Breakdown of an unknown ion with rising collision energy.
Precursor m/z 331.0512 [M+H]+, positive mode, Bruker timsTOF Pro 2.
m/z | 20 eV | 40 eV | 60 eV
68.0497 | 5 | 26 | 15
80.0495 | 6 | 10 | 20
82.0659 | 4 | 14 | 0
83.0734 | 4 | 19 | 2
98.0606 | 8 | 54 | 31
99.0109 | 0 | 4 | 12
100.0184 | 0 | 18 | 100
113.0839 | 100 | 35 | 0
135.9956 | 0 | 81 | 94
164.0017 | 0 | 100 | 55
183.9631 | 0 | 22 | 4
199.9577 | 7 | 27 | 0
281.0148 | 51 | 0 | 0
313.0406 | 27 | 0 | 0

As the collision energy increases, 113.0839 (C6H11NO+) gives way to 100.0184 (C7H2N+) as the dominant ion.
1. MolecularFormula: C13H15ClN2O4S
2. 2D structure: COC1CC(CO)N(S(=O)(=O)c2ccc(C#N)cc2Cl)C1
